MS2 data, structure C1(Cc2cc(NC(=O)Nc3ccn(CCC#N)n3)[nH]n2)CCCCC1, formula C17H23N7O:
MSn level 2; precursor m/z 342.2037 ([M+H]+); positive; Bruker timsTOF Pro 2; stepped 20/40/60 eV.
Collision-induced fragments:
Low (<5%): 97.0638 122.0355. Mid (5-30%): 84.0565 96.0562 110.0354 137.0827. High (>30%): 180.1503 206.1293 342.2045.
CCS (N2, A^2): 188.0
